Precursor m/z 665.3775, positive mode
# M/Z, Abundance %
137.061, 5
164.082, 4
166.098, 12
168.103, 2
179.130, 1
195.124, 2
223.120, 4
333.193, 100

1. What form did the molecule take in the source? [2M+H]+
2. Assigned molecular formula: C17H24N4O3
3. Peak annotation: 333.193 C17H25N4O3+; 223.120 C10H15N4O2+; 166.098 C8H12N3O+; 164.082 C8H10N3O+; 137.061 C8H9O2+
4. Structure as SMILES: CCc1oc(C(=O)N(C)CC2OCCC2c2nc(C)n[nH]2)cc1C
5. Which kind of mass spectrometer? Bruker timsTOF Pro 2
6. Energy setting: 20/40/60 eV combined
7. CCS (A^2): 270.1
